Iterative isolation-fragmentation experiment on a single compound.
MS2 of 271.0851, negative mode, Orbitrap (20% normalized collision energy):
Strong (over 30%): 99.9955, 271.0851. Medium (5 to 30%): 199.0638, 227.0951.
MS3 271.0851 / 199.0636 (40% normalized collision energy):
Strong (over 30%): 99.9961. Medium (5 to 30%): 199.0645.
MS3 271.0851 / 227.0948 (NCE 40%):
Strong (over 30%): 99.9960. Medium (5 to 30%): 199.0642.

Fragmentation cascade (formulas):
C12H16ClN2O3-, minus C3H4O2 gives C9H12ClN2O-
C12H16ClN2O3-, minus CO2 gives C11H16ClN2O-
ADDUCT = [M-H]-
FORMULA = C12H17ClN2O3
SMILES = CCn1cc(Cl)cc1C(=O)NC(C(=O)O)C(C)C
